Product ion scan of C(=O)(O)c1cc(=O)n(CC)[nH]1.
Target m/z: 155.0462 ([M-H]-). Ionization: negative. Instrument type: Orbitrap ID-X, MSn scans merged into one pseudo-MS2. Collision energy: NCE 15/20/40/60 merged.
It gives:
mz = [155.046, 111.056, 69.045, 41.998, 40.019]
y = [33, 13, 7, 52, 100]
